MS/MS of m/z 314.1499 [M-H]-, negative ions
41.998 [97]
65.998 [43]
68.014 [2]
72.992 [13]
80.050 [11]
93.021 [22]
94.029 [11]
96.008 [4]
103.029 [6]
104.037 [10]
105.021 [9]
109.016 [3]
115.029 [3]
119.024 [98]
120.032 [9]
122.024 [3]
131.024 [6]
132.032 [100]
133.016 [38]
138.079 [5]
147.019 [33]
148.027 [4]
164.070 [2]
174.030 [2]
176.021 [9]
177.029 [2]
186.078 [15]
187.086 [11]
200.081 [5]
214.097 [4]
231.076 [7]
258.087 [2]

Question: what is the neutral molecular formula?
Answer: C17H21N3O3
Question: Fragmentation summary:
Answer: 132.032 C7H4N2O-; 119.024 C6H3N2O-; 41.998 CNO-
Question: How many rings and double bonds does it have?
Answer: 9
Question: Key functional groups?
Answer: amide, pyridine
Question: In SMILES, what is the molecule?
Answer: n1ccc(C(=O)Nc2cc(C(C)(C)C)no2)cc1OCC1CC1
Question: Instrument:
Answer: Orbitrap ID-X
Question: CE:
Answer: NCE 60
